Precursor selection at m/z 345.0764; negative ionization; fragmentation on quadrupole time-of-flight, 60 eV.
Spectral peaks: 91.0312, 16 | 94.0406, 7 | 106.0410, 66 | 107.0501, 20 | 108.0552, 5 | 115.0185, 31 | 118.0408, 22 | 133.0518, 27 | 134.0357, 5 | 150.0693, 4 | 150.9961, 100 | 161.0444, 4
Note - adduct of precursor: [M-H]-. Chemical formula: C16H15ClN4O3. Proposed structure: COC1CC(c2ncn[nH]2)N(C(=O)c2cc3cc(Cl)ccc3o2)C1.
